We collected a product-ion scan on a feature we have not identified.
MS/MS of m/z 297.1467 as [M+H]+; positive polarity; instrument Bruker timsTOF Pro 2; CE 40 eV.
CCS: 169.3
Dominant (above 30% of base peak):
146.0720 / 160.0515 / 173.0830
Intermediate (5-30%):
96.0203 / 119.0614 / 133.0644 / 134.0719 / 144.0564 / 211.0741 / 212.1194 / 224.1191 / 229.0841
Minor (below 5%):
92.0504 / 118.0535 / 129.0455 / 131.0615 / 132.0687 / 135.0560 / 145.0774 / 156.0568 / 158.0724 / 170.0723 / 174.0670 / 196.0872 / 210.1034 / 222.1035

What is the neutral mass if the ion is [M+H]+? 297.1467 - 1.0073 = 296.1394 Da.
Searched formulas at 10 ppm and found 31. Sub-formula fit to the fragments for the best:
C12H17FN6O2 -0.9 ppm, 89%
C7H18ClFN10 +1.9 ppm, 81%
C13H21N4O2P -2.7 ppm, 91%
C15H16N6O +2.9 ppm, 100%
C12H20N6OS -8.5 ppm, 84%
With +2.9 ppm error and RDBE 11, C15H16N6O fits the fragments better than the alternatives.
Identify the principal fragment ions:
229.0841 C10H9N6O+, loss of C5H8
212.1194 C13H14N3+, loss of C2H3N3O
211.0741 C10H7N6+, loss of C5H10O
160.0515 C8H6N3O+, loss of C7H11N3
146.0720 C8H8N3+, loss of C7H9N3O
144.0564 C8H6N3+, loss of C7H11N3O
134.0719 C7H8N3+, loss of C8H9N3O
119.0614 C7H7N2+, loss of C8H10N4O
96.0203 C3H2N3O+, loss of C12H15N3
Matched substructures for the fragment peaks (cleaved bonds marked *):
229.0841 *n1c(NC(=O)c2c[nH]nn2)nc2ccccc21
160.0515 *C(=O)Nc1nc2ccccc2n1*
134.0719 *Nc1nc2ccccc2n1*
119.0614 *c1nc2ccccc2n1*
Hence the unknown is O=C(Nc1nc2ccccc2n1C1CCCC1)c1c[nH]nn1, corresponding to C15H16N6O.
